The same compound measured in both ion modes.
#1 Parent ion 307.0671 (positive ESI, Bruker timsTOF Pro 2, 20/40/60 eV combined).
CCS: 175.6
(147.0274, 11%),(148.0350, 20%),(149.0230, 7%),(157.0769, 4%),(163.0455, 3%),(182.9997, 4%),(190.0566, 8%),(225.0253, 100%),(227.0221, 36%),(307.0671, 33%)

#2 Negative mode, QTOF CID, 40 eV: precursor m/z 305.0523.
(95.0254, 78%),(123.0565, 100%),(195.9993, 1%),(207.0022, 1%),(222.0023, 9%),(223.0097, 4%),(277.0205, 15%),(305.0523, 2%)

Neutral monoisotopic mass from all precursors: 306.0598 from 307.0671 as [M+H]+; 306.0596 from 305.0523 as [M-H]-.
Elemental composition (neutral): C15H15ClN2OS
Annotated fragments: from the [M+H]+ precursor, 225.0253 C10H10ClN2S+, 190.0566 C10H10N2S+
Please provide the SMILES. Cc1sc(NC(=O)C2CCC2)nc1-c1ccc(Cl)cc1
